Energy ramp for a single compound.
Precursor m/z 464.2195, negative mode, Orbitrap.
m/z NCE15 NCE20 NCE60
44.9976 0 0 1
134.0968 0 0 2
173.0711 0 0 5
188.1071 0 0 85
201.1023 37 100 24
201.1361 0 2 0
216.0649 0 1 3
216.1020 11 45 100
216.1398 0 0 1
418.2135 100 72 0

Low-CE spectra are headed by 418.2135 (C25H28N3O3-); high-CE spectra are headed by 216.1020 (C13H14NO2-).
What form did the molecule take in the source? [M+HCOO]-
Base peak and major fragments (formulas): 418.2135 C25H28N3O3-; 216.1020 C13H14NO2-
Neutral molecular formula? C25H29N3O3
Can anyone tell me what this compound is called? 1-(3-CYCLOBUTANEAMIDOPHENYL)-5-OXO-N-[4-(PROPAN-2-YL)PHENYL]PYRROLIDINE-3-CARBOXAMIDE
Proposed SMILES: CC(C)c1ccc(NC(=O)C2CC(=O)N(c3cccc(NC(=O)C4CCC4)c3)C2)cc1
